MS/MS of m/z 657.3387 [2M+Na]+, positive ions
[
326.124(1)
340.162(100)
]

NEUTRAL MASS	317.1739
FORMULA	C17H23N3O3
RDBE	8
INSTRUMENT	Bruker timsTOF Pro 2
COLLISION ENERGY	20/40/60 eV combined
CCS	250.4
